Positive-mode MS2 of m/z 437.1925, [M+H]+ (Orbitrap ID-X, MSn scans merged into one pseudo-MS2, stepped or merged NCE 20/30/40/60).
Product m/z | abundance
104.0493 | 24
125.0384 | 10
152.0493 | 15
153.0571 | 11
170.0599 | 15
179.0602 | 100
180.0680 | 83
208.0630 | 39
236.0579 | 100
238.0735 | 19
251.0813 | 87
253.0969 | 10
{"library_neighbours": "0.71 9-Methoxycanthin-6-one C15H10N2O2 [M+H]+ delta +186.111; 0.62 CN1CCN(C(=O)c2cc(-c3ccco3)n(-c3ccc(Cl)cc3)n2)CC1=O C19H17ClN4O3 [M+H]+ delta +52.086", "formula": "C22H24N6O4", "precursor_ion": "C22H25N6O4+", "groups": "amide; methoxy; carbamate; benzene ring; pyridine; piperazine", "smiles": "CCOC(=O)N1CCN(C(=O)c2nnn(-c3ccccc3OC)c2-c2ccccn2)CC1"}
